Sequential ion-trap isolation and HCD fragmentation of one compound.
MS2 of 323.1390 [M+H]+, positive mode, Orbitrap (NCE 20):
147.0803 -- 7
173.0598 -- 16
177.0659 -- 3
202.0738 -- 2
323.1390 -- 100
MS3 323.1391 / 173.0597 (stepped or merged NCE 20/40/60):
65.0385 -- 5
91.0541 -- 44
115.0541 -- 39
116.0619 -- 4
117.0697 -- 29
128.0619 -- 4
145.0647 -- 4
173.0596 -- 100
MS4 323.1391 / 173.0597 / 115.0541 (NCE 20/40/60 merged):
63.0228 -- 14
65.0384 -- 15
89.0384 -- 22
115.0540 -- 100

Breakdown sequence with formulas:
C19H19N2O3+, minus C8H10N2O gives C11H9O2+, minus C2H2O2 gives C9H7+
Q: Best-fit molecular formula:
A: C19H18N2O3
Q: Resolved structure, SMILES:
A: CC(=O)Nc1ccc(NC(=O)c2oc3ccc(C)cc3c2C)cc1
